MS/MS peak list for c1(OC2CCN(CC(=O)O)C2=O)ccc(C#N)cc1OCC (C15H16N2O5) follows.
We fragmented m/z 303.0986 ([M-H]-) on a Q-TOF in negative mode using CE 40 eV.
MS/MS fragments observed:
  105.0219 / 11 (C6H3NO-)
  133.0172 / 100 (C7H3NO2-)
  134.0250 / 47 (C7H4NO2-)
  162.0568 / 12 (C9H8NO2-)
Ion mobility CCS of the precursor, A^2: 174.2
